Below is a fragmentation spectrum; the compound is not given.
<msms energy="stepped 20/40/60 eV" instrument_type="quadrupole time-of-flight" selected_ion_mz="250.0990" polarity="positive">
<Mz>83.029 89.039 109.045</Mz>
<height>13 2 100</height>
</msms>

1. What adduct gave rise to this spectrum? [M+H]+
2. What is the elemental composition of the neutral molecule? C12H12FN3O2
3. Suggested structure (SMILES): CCc1c(C(=O)O)nnn1Cc1ccc(F)cc1
